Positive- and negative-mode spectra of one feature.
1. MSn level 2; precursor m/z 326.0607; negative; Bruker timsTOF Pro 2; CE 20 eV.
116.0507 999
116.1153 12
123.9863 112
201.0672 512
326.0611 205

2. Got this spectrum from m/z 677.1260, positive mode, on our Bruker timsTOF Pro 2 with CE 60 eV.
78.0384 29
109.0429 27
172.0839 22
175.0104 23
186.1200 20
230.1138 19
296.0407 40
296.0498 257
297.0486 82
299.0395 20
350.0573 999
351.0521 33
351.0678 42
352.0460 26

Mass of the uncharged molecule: 327.0680 from 326.0607 as [M-H]-, 327.0684 from 677.1260 as [2M+Na]+.
1. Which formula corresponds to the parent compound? C16H13N3O3S
2. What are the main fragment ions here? from the [M-H]- precursor, 201.0672 C11H9N2O2-, 123.9863 C5H2NOS-
3. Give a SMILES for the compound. COC(=O)c1cc(C(=O)Nc2ccsc2)n(-c2ccccc2)n1
